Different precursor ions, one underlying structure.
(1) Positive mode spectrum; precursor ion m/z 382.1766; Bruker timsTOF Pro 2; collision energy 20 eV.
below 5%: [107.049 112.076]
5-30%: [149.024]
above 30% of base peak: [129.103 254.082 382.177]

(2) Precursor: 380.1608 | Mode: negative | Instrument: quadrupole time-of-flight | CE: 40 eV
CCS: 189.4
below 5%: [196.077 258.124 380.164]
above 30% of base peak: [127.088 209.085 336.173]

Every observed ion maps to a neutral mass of 381.1693 from 382.1766 as [M+H]+; 381.1681 from 380.1608 as [M-H]-.
FORMULA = C21H23N3O4
FRAGMENTS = from the [M-H]- precursor, 336.173 C20H22N3O2-; 209.085 C14H11NO-; 196.077 C13H10NO-; 127.088 C6H11N2O-
SMILES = NC(=O)C1CCCN(Cc2ccc(NC(=O)c3ccc(C(=O)O)cc3)cc2)C1
